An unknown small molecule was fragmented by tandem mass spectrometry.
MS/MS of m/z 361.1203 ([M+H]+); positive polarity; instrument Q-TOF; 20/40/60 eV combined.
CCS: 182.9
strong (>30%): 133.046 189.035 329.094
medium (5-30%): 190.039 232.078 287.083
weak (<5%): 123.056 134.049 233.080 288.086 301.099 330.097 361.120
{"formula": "C18H17FN2O5", "name": "methyl 2-{1-[5-(4-fluorophenyl)furan-2-carbonyl]-3-oxopiperazin-2-yl}acetate", "smiles": "COC(=O)CC1C(=O)NCCN1C(=O)c1ccc(-c2ccc(F)cc2)o1"}
